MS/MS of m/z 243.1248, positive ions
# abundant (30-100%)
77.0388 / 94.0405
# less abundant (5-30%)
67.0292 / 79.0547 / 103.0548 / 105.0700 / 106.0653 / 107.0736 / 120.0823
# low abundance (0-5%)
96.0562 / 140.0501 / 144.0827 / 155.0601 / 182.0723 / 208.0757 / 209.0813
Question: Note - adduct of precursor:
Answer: [M+H]+
Question: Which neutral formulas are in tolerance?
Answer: C5H16ClFN8 (+2.0 ppm), C13H14N4O (+3.1 ppm), C13H22S2 (+5.1 ppm), C7H16F2N4O3 (-6.3 ppm), C8H14F4N4 (+8.5 ppm); 13 CHNOPSFCl formulas within 10 ppm
Question: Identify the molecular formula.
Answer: C13H14N4O
Question: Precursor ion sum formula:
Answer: C13H15N4O+
Question: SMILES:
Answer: Cc1cc(C)cc(NC(=O)c2nccnc2N)c1
Question: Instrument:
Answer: Bruker timsTOF Pro 2
Question: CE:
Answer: 60 eV
